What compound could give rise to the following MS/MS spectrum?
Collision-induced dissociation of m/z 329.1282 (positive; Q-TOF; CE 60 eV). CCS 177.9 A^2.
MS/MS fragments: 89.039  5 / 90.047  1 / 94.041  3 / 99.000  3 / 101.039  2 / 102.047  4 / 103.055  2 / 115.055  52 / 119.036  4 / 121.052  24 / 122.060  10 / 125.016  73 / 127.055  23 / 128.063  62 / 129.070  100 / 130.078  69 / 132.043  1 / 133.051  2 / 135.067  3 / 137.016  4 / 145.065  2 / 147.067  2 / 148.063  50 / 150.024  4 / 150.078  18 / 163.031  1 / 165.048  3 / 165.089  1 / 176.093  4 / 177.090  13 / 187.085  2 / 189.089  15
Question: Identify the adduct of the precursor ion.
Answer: [M+H]+
Question: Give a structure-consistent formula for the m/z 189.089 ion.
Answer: C8H9N6+
Question: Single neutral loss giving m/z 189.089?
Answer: C8H9Cl
Question: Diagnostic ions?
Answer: 125.016 = chlorobenzyl
Question: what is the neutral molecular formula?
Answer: C16H17ClN6
Question: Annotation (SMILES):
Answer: Cn1ncc2c(N3CCCC3c3ccc(Cl)cc3)nc(N)nc21
Question: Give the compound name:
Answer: 4-[2-(4-chlorophenyl)pyrrolidin-1-yl]-1-methyl-1H-pyrazolo[3,4-d]pyrimidin-6-amine
